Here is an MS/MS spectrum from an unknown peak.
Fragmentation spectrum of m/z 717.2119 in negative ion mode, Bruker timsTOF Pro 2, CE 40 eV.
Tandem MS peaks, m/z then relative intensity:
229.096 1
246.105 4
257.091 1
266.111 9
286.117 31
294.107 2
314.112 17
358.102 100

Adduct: [2M-H]-
Formula: C15H16F3N3O4
Smiles: CNC(=O)C1CCC(C(=O)O)N(C(=O)c2ccc(C(F)(F)F)cn2)C1
